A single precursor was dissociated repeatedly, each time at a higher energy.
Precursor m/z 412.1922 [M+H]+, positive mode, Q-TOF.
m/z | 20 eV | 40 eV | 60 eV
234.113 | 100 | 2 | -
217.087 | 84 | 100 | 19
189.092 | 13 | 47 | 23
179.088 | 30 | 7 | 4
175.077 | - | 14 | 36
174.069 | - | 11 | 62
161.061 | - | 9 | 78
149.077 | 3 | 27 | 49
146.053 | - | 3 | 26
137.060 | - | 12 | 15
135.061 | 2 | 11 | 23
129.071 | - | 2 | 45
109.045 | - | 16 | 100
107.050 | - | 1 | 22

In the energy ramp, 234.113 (C13H16NO3+) starts as the base peak and 109.045 (C7H6F+) ends as it.
FRAGMENTS: 234.113 C13H16NO3+, 179.088 C11H12FO+, 149.077 C10H10F+, 146.053 C10H7F+, 137.060 C8H9O2+, 135.061 C9H8F+, 109.045 C7H6F+, 107.050 C7H7O+
FORMULA: C24H26FNO4
SMILES: c12ccc(OC)cc1C1(CCO2)CC1C(=O)NC1(c2cccc(F)c2)CCOCC1
